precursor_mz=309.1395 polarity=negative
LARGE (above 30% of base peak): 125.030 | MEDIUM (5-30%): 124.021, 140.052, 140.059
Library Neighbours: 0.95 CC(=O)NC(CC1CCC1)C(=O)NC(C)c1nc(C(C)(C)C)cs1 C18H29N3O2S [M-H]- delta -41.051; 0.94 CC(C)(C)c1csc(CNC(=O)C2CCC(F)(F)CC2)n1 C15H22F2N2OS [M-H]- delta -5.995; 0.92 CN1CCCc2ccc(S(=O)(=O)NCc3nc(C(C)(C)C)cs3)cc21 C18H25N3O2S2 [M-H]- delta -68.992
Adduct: [M-H]-
Formula: C14H22N4O2S
Precursor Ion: C14H21N4O2S-
Smiles: CC1CN(C(=O)NCc2nc(C(C)(C)C)cs2)CC(=O)N1
Instrument: Bruker timsTOF Pro 2
Collision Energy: 60 eV
Ccs: 183.9
